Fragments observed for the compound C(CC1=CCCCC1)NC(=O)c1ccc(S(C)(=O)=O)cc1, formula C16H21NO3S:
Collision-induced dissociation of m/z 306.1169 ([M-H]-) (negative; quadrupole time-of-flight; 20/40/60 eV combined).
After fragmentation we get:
minor (up to 5%): 63.9628 [O2S-]
intermediate (5 to 30%): 78.9867 [CH3O2S-]; 148.0400; 196.0071 [C8H6NO3S-]; 211.0305 [C9H9NO3S-]
dominant (over 30%): 139.9935 [C6H4O2S-]; 155.0173 [C7H7O2S-]; 306.1178 [C16H20NO3S-]
